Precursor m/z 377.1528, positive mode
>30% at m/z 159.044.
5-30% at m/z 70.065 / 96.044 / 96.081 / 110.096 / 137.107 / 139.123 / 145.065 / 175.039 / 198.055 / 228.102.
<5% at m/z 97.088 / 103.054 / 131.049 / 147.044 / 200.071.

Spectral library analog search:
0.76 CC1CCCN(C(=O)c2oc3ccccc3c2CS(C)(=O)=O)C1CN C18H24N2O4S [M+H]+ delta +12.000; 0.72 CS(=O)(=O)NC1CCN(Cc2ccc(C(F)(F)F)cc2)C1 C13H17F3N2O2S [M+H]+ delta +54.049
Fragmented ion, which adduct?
[M+H]+
Possible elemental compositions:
C19H24N2O4S (-0.4 ppm), C13H23F3N2O7 (-0.6 ppm), C11H26ClFN6O3S (-1.2 ppm), C18H22FN4O2P (-2.4 ppm); 60 CHNOPSFCl formulas within 5 ppm
Predicted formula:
C19H24N2O4S
What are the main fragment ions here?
159.044 C10H7O2+, 110.096 C7H12N+, 96.044 C5H6NO+
Seeing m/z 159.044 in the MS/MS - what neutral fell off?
C9H18N2O2S
Which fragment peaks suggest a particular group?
70.065 = pyrrolinium (proline/pyrrolidine immonium)
Connectivity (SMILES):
CS(=O)(=O)Cc1c(C(=O)N2CCC(N3CCCC3)C2)oc2ccccc12
What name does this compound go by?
1'-[3-(methanesulfonylmethyl)-1-benzofuran-2-carbonyl]-1,3'-bipyrrolidine
Instrument:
Orbitrap ID-X
Collision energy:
60% (normalized)
